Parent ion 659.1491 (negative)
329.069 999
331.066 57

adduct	[2M-H]-
neutral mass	330.0771
formula	C17H15ClN2O3
instrument	Bruker timsTOF Pro 2
collision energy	20 eV
ccs	232.4
